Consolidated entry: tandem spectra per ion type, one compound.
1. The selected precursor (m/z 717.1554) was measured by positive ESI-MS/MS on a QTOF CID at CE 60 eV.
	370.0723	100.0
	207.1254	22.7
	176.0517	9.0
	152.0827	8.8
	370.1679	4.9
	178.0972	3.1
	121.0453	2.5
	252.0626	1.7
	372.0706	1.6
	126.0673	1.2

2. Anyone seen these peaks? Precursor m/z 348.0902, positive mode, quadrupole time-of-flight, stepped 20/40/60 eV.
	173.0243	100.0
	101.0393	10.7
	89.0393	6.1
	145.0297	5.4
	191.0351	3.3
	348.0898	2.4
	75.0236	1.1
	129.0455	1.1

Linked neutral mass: 347.0831 from 717.1554 as [2M+Na]+, 347.0829 from 348.0902 as [M+H]+
FORMULA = C17H17NO5S
FRAGMENTS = from the [M+H]+ precursor, 173.0243 C10H5O3+, 145.0297 C9H5O2+, 101.0393 C8H5+
SMILES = O=C(c1cc2ccccc2oc1=O)N(C1CC1)C1CCS(=O)(=O)C1
